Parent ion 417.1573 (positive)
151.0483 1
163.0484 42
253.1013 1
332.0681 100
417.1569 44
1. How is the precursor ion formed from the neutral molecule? [M+H]+
2. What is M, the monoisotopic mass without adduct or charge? 416.1494
3. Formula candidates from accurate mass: C18H23F3N4O2S (+1.5 ppm), C14H23F3N4O7 (-4.5 ppm), C20H26F2O5S (+7.5 ppm), C22H26Cl2N4 (-8.2 ppm); 172 CHNOPSFCl formulas within 10 ppm
4. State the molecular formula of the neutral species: C18H23F3N4O2S
5. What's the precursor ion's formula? C18H24F3N4O2S+
6. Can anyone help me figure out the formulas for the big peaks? 332.0681 C13H13F3N3O2S+, 163.0484 C6H6F3N2+
7. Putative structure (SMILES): Cc1ccc(S(=O)(=O)N2CCCCC2)cc1NCc1nccn1CC(F)(F)F
8. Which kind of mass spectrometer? Bruker timsTOF Pro 2
9. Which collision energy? 20 eV
10. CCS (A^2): 192.7
